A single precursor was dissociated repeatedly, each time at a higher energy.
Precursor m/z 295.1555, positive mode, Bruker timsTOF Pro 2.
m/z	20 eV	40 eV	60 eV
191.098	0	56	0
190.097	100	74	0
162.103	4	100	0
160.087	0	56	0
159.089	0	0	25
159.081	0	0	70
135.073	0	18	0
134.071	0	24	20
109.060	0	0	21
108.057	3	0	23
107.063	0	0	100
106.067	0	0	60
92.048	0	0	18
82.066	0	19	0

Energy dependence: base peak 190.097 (C10H12N3O+) at low CE -> 107.063 (C6H7N2+) at high CE.
Question: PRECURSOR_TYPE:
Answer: [M+H-CH3OH]+
Question: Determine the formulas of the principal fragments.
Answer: 190.097 C10H12N3O+; 162.103 C9H12N3+; 160.087 C9H10N3+; 134.071 C7H8N3+; 108.057 C5H6N3+; 107.063 C6H7N2+; 106.067 C7H8N+; 82.066 C5H8N+
Question: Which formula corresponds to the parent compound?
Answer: C18H22N4O2
Question: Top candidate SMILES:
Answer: COCc1ccc(NC(=O)C2CCN(c3cnccn3)CC2)cc1
